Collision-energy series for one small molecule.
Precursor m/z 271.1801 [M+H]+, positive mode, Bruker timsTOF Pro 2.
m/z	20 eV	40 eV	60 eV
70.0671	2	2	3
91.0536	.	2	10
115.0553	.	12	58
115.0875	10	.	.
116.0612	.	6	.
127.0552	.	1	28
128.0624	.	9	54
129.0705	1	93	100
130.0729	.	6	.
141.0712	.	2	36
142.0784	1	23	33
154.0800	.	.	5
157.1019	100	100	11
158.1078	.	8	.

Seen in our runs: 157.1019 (C12H13+) tops the low-energy scan, 129.0705 (C10H9+) tops the high-energy scan.
Q: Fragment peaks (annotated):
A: 157.1019 C12H13+, 142.0784 C11H10+, 141.0712 C11H9+, 129.0705 C10H9+, 128.0624 C10H8+, 127.0552 C10H7+, 115.0553 C9H7+
Q: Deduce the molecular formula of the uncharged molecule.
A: C17H22N2O
Q: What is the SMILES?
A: O=C(CNC1CC1)NC1CC2CCCc3cccc1c32
